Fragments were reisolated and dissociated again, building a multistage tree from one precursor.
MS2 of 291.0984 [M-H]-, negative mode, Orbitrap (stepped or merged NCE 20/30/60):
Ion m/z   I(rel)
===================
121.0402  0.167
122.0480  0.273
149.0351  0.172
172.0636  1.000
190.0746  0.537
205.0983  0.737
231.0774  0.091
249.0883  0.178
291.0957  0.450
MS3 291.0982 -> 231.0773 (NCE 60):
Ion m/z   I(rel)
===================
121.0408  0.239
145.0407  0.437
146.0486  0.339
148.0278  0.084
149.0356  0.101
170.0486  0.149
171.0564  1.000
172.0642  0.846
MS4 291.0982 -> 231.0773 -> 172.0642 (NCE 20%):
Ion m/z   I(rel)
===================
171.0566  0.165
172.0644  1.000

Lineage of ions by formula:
C14H15N2O5- -(C2H4O2)-> C12H11N2O3- -(C2H3O2)-> C10H8N2O-
- Provide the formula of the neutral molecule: C14H16N2O5
- Output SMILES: COc1ccc(NC(C)=O)c(NC(=O)C2CC2C(=O)O)c1
